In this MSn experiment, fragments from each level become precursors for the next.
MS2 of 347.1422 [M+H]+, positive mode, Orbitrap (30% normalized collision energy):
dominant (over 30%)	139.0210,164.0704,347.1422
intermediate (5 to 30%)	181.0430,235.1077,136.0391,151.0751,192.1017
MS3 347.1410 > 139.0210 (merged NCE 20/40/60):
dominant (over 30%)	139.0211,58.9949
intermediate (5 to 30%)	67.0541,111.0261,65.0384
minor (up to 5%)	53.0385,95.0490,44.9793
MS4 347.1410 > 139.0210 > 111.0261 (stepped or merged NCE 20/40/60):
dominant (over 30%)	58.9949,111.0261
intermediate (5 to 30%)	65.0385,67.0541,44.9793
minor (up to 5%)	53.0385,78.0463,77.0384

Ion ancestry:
C18H23N2O3S+ -(C11H16N2O2)-> C7H7OS+ -(CO)-> C6H7S+
Which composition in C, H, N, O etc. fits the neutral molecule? C18H22N2O3S. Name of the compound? N'-(2,4-diethoxybenzylidene)-4,5-dimethyl-3-thiophenecarbohydrazide. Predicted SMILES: CCOc1ccc(C=NNC(=O)c2csc(C)c2C)c(OCC)c1.
